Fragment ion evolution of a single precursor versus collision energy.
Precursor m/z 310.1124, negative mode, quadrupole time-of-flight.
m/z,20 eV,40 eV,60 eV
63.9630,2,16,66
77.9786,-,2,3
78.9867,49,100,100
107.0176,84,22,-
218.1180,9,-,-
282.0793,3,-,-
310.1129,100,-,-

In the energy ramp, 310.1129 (C15H20NO4S-) starts as the base peak and 78.9867 (CH3O2S-) ends as it.
Adduct	[M-H]-
Formula	C15H21NO4S
Name	2-(ethanesulfonyl)-N-{[(2S,3R)-2-phenyloxolan-3-yl]methyl}acetamide
Smiles	CCS(=O)(=O)CC(=O)NCC1CCOC1c1ccccc1
